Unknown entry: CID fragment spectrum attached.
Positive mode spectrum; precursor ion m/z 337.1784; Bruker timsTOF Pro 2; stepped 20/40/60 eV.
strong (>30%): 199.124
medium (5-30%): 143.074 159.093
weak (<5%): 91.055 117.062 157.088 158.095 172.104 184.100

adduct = [M+H]+
neutral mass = 336.1699
precursor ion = C18H21N6O+
formula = C18H20N6O
rdbe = 12
smiles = c1cc(C(C)NC(=O)c2nccnc2N)ccc1-n1nc(C)cc1C
name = 3-amino-N-{1-[4-(3,5-dimethyl-1H-pyrazol-1-yl)phenyl]ethyl}pyrazine-2-carboxamide
